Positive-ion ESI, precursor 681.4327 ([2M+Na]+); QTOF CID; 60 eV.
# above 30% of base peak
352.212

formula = C18H27N5O
